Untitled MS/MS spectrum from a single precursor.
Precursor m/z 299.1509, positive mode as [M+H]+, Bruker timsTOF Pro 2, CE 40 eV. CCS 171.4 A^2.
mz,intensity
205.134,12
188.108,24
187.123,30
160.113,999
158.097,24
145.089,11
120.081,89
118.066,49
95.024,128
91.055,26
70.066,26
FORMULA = C16H18N4O2
SMILES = Cc1ccc(N2CCCC(NC(=O)c3cc[nH]n3)C2=O)cc1
